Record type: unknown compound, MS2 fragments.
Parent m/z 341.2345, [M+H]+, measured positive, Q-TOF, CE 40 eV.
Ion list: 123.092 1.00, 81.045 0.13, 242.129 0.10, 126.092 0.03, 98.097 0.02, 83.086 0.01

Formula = C20H28N4O
Smiles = CCCn1cc(CNc2ccc(C(=O)N3CCCCC3C)cc2)cn1
